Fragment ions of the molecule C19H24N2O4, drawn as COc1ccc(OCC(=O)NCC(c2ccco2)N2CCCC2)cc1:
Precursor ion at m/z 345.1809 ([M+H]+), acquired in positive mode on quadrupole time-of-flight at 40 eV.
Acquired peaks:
mz:72.081 | rel:6 | label:C4H10N+ / mz:77.039 | rel:15 | label:C6H5+ / mz:79.055 | rel:10 | label:C6H7+ / mz:82.065 | rel:3 | label:C5H8N+ / mz:92.026 | rel:4 | label:C6H4O+ / mz:94.042 | rel:5 | label:C6H6O+ / mz:94.065 | rel:10 | label:C6H8N+ / mz:95.049 | rel:6 | label:C6H7O+ / mz:104.050 | rel:6 | label:C7H6N+ / mz:105.034 | rel:4 | label:C7H5O+ / mz:105.058 | rel:6 | label:C7H7N+ / mz:107.050 | rel:49 | label:C7H7O+ / mz:109.065 | rel:46 | label:C7H9O+ / mz:110.062 | rel:14 | label:C6H8NO+ / mz:122.061 | rel:100 | label:C7H8NO+ / mz:123.045 | rel:4 | label:C7H7O2+ / mz:133.053 | rel:28 | label:C8H7NO+ / mz:135.056 | rel:3 | label:C7H7N2O+ / mz:137.060 | rel:87 | label:C8H9O2+ / mz:151.064 | rel:21 | label:C8H9NO2+
